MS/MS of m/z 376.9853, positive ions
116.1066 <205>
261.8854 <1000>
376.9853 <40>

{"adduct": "[M+H]+", "formula": "C13H18Br2N2O", "fragments": "261.8854 C7H6Br2N+, 116.1066 C6H14NO+", "class": "Benzenoids > Benzene and substituted derivatives > Phenylmethylamines", "smiles": "C1CC(NCc2cc(Br)cc(Br)c2N)CCC1O", "instrument": "Orbitrap ID-X", "collision_energy": "20% (normalized)"}
